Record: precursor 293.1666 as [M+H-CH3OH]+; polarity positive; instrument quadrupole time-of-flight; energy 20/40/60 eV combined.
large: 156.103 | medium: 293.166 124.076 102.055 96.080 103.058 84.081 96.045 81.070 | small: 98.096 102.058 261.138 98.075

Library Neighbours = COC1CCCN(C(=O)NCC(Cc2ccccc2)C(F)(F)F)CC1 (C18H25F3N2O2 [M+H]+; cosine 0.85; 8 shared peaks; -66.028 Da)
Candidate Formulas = C18H29O3P (+0.3 ppm), C17H25FN2O3 (+1.9 ppm), C12H26ClFN6O (+4.5 ppm), C15H25ClN6 (+8.1 ppm); 26 CHNOPSFCl formulas within 10 ppm
Formula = C17H25FN2O3
Fragments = 156.103 C8H14NO2+, 124.076 C7H10NO+, 102.055 C4H8NO2+, 98.096 C6H12N+, 96.080 C6H10N+, 96.045 C5H6NO+, 84.081 C5H10N+, 81.070 C6H9+
Smiles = COCC1CCCN(C(=O)NCC(OC)c2ccc(F)cc2)C1
